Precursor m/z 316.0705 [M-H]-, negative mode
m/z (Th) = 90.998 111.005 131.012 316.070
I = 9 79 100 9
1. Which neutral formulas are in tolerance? C16H10F3N3O (+0.6 ppm), C12H17FN3O2PS (+4.6 ppm), C10H15ClF3N3O3 (+7.5 ppm); 62 CHNOPSFCl formulas within 10 ppm
2. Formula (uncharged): C16H10F3N3O
3. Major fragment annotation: 131.012 C6H2F3-, 111.005 C6HF2-, 90.998 C6F-
4. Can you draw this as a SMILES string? O=C(Nc1ccnn1-c1ccccc1)c1c(F)cc(F)cc1F
5. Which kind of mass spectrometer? Bruker timsTOF Pro 2
6. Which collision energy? 20/40/60 eV combined
7. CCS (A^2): 166.8
